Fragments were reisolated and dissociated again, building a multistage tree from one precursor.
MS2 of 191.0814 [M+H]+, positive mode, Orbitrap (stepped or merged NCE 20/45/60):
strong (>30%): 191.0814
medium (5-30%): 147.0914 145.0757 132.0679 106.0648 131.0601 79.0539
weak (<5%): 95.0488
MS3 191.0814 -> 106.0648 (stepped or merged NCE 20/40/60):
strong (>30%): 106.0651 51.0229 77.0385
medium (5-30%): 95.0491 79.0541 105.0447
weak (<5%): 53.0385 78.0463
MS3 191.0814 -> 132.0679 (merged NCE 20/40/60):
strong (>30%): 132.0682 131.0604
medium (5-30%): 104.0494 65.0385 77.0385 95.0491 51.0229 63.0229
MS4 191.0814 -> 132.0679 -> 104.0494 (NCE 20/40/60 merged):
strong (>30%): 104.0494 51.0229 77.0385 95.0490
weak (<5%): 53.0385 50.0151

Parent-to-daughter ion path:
C10H11N2O2+ -(C2H3O2)-> C8H8N2+ -(CH2N)-> C7H6N+
1. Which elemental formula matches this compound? C10H10N2O2
2. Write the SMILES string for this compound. Cc1nc2cc(C(=O)O)ccc2n1C
